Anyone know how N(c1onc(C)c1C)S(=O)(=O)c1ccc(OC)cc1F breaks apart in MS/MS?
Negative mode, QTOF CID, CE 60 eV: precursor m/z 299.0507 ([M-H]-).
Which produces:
No.|ProductMz|rel_int
1|105.0341|999
2|125.0278|634
3|126.0116|578
4|75.0236|569
5|110.0169|524
6|77.9654|328
7|105.0216|258
8|125.0400|256
9|123.0081|191
10|136.0200|184
11|168.9836|180
12|90.0107|104
13|95.0299|83
14|108.0217|55
15|91.0197|41
16|172.0396|38
17|111.0249|32
18|144.0456|28
19|122.0373|28
20|204.0147|28
